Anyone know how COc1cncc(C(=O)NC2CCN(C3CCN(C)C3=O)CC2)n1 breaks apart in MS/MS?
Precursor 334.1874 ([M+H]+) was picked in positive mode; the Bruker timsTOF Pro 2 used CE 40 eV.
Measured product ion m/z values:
99.091/35 C5H11N2+
110.097/37 C7H12N+
127.087/100 C6H11N2O+
137.035/8 C6H5N2O2+
181.133/17
206.094/16 C10H12N3O2+
220.108/9 C11H14N3O2+
263.151/31 C13H19N4O2+
Collision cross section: 182.3
